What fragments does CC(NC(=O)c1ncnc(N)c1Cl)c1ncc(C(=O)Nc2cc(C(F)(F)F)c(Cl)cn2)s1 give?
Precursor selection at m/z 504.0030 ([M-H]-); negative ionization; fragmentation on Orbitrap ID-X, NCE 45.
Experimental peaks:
```
56.9800|0.04
65.0141|0.03
83.9909|0.06 [C3H2NS-]
92.0251|0.09 [C4H2N3-]
128.0016|1.00 [C4H3ClN3-]
153.0128|0.02 [C6H5N2OS-]
220.9727|0.21
282.0212|0.07
```
